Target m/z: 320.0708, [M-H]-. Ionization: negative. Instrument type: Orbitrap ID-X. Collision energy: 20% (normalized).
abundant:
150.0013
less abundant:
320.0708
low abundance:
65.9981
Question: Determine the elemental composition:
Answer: C14H15N3O4S
Question: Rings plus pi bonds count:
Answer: 9
Question: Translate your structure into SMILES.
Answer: N1(C(=O)c2cc(-c3cccs3)on2)CCC(O)(C(N)=O)CC1
